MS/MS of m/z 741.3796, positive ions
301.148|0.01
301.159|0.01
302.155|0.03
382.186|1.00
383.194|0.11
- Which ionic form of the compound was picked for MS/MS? [2M+Na]+
- What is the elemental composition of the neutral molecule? C18H25N5O3
- RDBE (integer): 9
- Which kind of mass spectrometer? Bruker timsTOF Pro 2
- CE: 60 eV
- CCS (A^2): 274.5
